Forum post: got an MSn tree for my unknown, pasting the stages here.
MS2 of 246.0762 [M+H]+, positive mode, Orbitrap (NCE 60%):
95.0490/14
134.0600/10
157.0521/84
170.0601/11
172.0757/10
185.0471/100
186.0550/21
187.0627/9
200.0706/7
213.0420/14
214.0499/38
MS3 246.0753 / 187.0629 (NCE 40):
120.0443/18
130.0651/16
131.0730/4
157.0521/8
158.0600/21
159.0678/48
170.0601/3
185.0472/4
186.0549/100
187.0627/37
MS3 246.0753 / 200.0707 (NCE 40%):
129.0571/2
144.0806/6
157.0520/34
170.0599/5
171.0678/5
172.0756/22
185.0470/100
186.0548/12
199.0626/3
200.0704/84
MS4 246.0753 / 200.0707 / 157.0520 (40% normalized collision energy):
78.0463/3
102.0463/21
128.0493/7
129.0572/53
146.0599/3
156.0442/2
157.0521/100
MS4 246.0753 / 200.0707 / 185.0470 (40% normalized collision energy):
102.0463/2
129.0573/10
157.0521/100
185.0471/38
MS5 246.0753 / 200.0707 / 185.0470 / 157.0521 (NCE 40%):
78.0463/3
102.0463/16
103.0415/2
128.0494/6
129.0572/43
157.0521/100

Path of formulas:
C13H12NO4+, minus C2H3O2 gives C11H9NO2+
C13H12NO4+, minus CH2O2 gives C12H10NO2+, minus C2H3O gives C10H7NO+
C13H12NO4+, minus CH2O2 gives C12H10NO2+, minus CH3 gives C11H7NO2+, minus CO gives C10H7NO+
Question: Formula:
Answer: C13H11NO4
Question: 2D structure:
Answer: COc1ccccc1-n1cc(C(=O)O)ccc1=O
